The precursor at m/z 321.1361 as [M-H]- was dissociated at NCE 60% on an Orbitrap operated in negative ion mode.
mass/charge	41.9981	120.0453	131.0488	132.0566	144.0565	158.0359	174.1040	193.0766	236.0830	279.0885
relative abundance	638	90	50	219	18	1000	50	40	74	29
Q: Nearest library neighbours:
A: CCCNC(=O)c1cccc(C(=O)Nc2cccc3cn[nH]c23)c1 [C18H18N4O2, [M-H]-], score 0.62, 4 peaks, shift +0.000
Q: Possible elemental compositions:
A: C15H27FO2S2 (-0.9 ppm), C11H18N10S (-0.9 ppm), C18H18N4O2 (+1.2 ppm), C13H19ClN8 (+3.9 ppm); 19 CHNOPSFCl formulas within 5 ppm
Q: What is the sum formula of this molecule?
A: C18H18N4O2
Q: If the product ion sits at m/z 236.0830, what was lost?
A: C4H7NO
Q: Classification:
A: Organoheterocyclic compounds / Benzimidazoles
Q: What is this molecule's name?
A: Takinib
Q: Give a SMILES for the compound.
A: CCCn1c(NC(=O)c2cccc(C(N)=O)c2)nc2ccccc21
